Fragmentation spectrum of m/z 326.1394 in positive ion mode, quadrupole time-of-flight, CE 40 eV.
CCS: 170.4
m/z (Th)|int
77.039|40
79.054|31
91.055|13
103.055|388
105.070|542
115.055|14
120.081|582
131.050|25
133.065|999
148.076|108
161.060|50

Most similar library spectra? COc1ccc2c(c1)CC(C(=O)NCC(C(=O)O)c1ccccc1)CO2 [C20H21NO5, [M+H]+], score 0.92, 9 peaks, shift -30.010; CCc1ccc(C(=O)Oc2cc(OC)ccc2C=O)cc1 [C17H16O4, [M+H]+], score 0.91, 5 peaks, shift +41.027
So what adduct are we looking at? [M+H]+
neutral_monoisotopic_mass: 325.1314
Possible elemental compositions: C19H19NO4 (+2.2 ppm), C14H19F4NO3 (+6.2 ppm), C14H17F2N5O2 (-8.9 ppm), C12H24NO7P (+9.5 ppm); 44 CHNOPSFCl formulas within 10 ppm
Provide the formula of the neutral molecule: C19H19NO4
Major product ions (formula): 133.065 C9H9O+; 120.081 C8H10N+; 105.070 C8H9+
Fragment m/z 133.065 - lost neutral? C10H11NO3
Any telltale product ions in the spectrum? 77.039 = phenyl
Any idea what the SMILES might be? OC(=O)C(CNC(=O)C1COc2ccccc2C1)c1ccccc1
